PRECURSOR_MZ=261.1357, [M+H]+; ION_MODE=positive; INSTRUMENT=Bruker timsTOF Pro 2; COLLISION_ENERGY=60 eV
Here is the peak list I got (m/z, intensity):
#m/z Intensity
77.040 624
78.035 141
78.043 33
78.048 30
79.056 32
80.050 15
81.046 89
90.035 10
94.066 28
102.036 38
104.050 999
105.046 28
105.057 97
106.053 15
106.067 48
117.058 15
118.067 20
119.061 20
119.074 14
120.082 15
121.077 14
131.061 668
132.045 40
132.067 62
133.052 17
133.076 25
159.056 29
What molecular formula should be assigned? C13H16N4O2
Top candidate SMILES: c1ncn2c(C)c(C(=O)N(C)CCC(N)=O)ccc12
